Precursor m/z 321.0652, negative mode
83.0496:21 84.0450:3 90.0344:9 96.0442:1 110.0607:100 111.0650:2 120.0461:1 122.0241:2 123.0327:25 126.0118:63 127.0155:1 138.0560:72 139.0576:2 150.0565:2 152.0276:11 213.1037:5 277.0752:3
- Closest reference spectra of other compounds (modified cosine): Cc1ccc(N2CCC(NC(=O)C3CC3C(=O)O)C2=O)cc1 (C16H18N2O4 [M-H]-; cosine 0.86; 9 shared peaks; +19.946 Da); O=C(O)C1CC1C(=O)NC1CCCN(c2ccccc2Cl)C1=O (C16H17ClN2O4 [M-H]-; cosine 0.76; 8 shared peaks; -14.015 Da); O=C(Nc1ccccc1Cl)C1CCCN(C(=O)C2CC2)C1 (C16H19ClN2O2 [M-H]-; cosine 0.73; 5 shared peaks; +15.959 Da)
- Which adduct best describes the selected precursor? [M-H]-
- Molecular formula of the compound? C15H15ClN2O4
- Suggested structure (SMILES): O=C1C(NC(=O)C2(C(=O)O)CC2)CCN1c1ccccc1Cl
- Instrument: Bruker timsTOF Pro 2
- Which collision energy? 40 eV
- Collision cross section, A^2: 178.2
